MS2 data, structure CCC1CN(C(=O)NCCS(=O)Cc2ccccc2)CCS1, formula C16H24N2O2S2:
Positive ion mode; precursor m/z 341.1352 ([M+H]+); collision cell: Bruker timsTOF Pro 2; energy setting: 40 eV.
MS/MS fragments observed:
- 30-100%: 91.0546 [C7H7+],201.1060 [C9H17N2OS+]
- 5-30%: 115.0580 [C6H11S+],132.0848 [C6H14NS+],145.0438 [C5H9N2OS+]
- 0-5%: 104.0170 [C3H6NOS+],117.0122 [C3H5N2OS+],173.0747 [C7H13N2OS+]
